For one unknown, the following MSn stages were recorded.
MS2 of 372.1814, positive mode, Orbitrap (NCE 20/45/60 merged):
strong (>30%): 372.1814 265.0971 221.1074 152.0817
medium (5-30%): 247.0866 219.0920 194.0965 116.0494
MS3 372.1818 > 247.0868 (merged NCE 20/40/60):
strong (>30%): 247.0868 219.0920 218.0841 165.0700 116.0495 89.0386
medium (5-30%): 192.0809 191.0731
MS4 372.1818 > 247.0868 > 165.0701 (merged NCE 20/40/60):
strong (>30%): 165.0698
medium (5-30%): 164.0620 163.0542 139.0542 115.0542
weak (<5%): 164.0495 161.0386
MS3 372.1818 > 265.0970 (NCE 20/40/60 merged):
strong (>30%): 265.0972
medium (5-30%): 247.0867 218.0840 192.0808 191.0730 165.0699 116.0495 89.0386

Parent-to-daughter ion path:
C22H22N5O+ -(C6H11N3)-> C16H11N2O+
C22H22N5O+ -(C8H11)-> C14H11N5O+
Adduct	[M+H]+
Formula	C22H21N5O
Smiles	c1cccc(-n2nc(C(=O)Nc3c(CC)ncn3C)cc2-c2ccccc2)c1
